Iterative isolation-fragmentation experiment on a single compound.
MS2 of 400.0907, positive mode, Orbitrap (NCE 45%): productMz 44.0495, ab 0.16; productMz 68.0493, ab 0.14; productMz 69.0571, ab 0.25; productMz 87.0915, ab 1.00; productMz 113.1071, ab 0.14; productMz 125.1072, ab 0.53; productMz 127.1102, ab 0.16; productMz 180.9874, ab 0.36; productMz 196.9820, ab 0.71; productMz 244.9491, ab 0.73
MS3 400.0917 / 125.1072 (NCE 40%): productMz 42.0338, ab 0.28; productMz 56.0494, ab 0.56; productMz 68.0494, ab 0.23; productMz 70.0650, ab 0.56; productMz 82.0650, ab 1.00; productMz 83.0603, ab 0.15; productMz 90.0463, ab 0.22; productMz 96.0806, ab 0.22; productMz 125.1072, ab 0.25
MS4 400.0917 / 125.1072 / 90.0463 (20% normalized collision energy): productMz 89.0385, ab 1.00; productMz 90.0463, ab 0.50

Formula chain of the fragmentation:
C17H23ClN3O2S2+, minus C10H10ClNO2S2 gives C7H13N2+, minus H7N2 gives C7H6+
{"adduct": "[M+H]+", "formula": "C17H22ClN3O2S2", "smiles": "Cc1sc2ccc(Cl)cc2c1S(=O)(=O)N1CCC(N2CCNCC2)C1"}
